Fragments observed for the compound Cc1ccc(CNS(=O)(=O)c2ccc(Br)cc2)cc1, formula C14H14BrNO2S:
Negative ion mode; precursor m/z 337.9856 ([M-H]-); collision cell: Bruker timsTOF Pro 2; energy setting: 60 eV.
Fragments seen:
# ProductMz Abund Annotation
63.9614 0.092 O2S-
78.9179 1.000 Br-
154.9498 0.118 C6H4Br-
218.9109 0.044 C6H4BrO2S-
Ion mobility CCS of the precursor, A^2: 181.7
